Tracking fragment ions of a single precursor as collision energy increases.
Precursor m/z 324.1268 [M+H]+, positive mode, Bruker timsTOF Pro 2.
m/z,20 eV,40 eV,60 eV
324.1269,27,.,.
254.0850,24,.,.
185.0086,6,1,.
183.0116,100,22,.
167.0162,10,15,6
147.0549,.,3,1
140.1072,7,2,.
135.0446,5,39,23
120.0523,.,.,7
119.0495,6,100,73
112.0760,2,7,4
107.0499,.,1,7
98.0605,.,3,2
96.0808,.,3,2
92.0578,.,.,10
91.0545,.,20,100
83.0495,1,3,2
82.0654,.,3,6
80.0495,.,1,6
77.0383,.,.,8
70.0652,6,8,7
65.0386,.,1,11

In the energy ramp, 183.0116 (C8H7O3S+) starts as the base peak and 91.0545 (C7H7+) ends as it.
Formula: C16H21NO4S
Smiles: O=S(=O)(c1ccc2c(c1)CCO2)N(CC1CCOC1)C1CC1
Name: N-cyclopropyl-N-[(oxolan-3-yl)methyl]-2,3-dihydro-1-benzofuran-5-sulfonamide
